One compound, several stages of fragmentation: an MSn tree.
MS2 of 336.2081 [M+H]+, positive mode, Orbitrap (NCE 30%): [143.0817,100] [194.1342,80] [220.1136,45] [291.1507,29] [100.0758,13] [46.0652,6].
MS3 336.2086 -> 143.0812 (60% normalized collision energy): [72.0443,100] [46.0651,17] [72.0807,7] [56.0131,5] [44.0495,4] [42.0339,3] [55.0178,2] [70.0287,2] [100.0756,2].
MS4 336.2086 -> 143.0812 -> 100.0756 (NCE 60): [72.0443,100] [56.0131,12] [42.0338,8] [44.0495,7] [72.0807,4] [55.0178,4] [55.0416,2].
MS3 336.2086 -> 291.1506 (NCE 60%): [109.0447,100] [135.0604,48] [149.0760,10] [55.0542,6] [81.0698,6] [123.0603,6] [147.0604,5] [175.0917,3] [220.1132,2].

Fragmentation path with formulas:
C18H27FN3O2+ -(C12H16FN)-> C6H11N2O2+ -(CHNO)-> C5H10NO+
C18H27FN3O2+ -(C2H7N)-> C16H20FN2O2+
formula	C18H26FN3O2
smiles	CN(C)C(=O)CCNC(=O)N1CCC(Cc2cccc(F)c2)CC1
